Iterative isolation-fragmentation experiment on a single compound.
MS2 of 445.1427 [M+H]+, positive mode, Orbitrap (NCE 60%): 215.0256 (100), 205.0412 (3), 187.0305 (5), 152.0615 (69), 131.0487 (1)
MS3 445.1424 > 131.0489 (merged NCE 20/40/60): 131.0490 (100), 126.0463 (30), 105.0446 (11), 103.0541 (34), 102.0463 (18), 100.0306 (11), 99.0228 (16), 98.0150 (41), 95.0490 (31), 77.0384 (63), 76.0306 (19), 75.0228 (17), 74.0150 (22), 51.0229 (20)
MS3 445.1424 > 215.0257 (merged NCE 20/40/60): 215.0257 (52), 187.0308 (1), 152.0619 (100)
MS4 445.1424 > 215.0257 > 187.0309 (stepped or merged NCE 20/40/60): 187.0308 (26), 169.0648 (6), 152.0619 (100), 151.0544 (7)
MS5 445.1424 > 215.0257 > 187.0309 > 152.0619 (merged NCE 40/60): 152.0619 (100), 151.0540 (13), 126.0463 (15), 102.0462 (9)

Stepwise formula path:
C25H22ClN4O2+ -(C16H15ClN4O)-> C9H7O+
C25H22ClN4O2+ -(C12H14N4O)-> C13H8ClO+ -(CO)-> C12H8Cl+ -(Cl)-> C12H8+
FORMULA	C25H21ClN4O2
SMILES	O=C(c1ccc(-c2cccc(Cl)c2)cc1)N1CC(n2cc(COc3ccccc3)nn2)C1
